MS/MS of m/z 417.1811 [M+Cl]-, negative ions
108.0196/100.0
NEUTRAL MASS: 382.2117
FORMULA: C20H26N6O2
RDBE: 11
SMILES: O=C(Nc1cnn(Cc2ccncc2)c1)C1CCCN(C(=O)N2CCCC2)C1
INSTRUMENT: Orbitrap ID-X
COLLISION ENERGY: 60% (normalized)
